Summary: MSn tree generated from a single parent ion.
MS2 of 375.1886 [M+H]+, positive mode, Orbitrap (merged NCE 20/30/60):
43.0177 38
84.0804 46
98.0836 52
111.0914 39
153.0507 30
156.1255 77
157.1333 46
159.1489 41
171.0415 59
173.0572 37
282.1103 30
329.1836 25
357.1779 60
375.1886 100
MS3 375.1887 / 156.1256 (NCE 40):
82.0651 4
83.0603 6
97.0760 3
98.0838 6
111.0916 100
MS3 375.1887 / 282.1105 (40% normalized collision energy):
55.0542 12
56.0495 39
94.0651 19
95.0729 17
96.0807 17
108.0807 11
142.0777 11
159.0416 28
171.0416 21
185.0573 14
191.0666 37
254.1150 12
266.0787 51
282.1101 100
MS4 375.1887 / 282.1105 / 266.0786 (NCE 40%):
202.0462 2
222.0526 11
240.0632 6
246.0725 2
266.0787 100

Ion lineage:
C18H26F3N2O3+, minus C10H10F3O2 gives C8H16N2O+
C18H26F3N2O3+, minus C3H11NO2 gives C15H15F3NO+, minus CH4 gives C14H11F3NO+
- Provide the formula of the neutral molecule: C18H25F3N2O3
- Propose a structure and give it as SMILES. CC1CN(C(=O)C(C)(O)c2ccccc2C(F)(F)F)CCN1CC(C)O
